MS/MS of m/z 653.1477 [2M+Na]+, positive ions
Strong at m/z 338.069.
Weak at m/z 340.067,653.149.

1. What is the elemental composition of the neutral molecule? C14H13N5O2S
2. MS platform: Bruker timsTOF Pro 2
3. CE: 20 eV
4. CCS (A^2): 234.3
